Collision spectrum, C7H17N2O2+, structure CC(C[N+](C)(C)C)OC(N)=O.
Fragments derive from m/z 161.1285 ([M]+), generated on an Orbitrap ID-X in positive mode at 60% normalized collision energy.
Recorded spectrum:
> 41.0386,229 C3H5+
> 44.0131,91 CH2NO+
> 59.0490,1000 C3H7O+
> 60.0807,157 C3H10N+
> 62.0236,31 CH4NO2+
> 70.0650,27
> 85.0885,67 C5H11N+
> 102.0549,63 C4H8NO2+
